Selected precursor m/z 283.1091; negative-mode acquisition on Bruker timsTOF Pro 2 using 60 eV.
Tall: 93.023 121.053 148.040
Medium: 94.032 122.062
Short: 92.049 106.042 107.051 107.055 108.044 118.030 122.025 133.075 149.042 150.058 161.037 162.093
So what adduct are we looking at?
[M-H]-
So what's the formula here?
C16H16N2O3
Q: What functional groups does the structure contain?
amide, benzene ring, pyridine
Structure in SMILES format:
Cc1ccc2c(c1)OC(C)CN2C(=O)c1cc[nH]c(=O)c1
